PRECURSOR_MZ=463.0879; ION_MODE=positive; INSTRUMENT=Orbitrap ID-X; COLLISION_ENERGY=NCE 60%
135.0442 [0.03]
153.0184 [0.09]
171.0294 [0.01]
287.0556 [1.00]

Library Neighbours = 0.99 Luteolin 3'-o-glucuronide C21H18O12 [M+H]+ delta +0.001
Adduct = [M+H]+
Formula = C21H18O12
Neutral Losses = C6H8O6 (an anhydro-hexuronic acid) to 287.0556
Class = Flavonoids / Flavonoid glycosides
Smiles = O=C(O)C1OC(Oc2cc(O)c3c(=O)cc(-c4ccc(O)c(O)c4)oc3c2)C(O)C(O)C1O
Name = Luteolin-7-glucuronide
Reported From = Cynara cardunculus, Sonchus arvensis, Tanacetum parthenium and others
